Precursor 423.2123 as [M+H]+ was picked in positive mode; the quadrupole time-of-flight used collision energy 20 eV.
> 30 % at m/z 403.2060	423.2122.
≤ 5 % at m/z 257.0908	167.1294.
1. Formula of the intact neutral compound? C20H25F3N6O
2. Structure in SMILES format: O=C(NCc1nnc2n1CCCCC2)C1CCN(c2ccc(C(F)(F)F)cn2)CC1
